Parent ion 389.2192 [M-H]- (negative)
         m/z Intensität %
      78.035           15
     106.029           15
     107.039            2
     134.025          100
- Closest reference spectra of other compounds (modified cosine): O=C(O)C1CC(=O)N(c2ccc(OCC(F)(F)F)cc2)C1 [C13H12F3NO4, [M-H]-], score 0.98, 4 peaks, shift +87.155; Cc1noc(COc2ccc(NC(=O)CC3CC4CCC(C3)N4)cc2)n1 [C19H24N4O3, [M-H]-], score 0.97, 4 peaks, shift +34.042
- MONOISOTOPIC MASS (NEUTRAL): 390.2267
- Formula: C20H30N4O4
- Write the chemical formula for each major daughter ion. 134.025 C7H4NO2-, 106.029 C6H4NO-, 78.035 C5H4N-
- SMILES: N1(C(=O)CN2CCOCC2)CCN(C(C)C(=O)Nc2ccc(OC)cc2)CC1
- Title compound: N-(4-methoxyphenyl)-2-{4-[2-(morpholin-4-yl)acetyl]piperazin-1-yl}propanamide
- Instrument: Bruker timsTOF Pro 2
- Which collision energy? 60 eV
- CCS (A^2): 198.1
